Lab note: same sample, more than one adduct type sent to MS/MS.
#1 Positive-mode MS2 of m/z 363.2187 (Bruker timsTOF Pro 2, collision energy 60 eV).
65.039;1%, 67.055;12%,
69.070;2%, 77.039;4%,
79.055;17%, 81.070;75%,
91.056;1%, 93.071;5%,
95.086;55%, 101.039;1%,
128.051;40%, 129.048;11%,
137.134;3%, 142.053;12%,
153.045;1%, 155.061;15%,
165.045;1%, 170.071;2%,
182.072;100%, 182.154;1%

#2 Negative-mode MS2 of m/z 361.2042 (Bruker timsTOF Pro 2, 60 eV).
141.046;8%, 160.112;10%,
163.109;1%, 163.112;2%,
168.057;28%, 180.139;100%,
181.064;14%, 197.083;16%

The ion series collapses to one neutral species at 362.2114 from 363.2187 as [M+H]+; 362.2115 from 361.2042 as [M-H]-.
Which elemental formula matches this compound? C22H26N4O. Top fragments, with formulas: from the [M+H]+ precursor, 182.072 C11H8N3+, 128.051 C9H6N+, 95.086 C7H11+, 81.070 C6H9+, 79.055 C6H7+. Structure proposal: N#Cc1cccc(-c2c[nH]c(CNC(=O)C3CCC4CCCCC4C3)n2)c1.
